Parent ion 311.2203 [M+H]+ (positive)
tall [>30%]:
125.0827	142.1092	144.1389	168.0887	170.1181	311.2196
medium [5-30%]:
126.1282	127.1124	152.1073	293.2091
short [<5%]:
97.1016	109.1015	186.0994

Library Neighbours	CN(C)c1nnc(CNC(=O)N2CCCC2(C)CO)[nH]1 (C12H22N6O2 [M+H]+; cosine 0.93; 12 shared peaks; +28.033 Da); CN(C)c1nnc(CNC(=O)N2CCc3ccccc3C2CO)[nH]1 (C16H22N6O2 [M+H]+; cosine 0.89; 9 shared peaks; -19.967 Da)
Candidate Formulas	C11H27FN6O3 (+0.5 ppm), C14H26N6O2 (+4.2 ppm), C13H30N2O6 (+8.5 ppm); 15 CHNOPSFCl formulas within 10 ppm
Formula	C14H26N6O2
Precursor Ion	C14H27N6O2+
Smiles	CCCC1(CO)CCCN1C(=O)NCc1nnc(N(C)C)[nH]1
Instrument	Bruker timsTOF Pro 2
Collision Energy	20 eV
Ccs	176.7
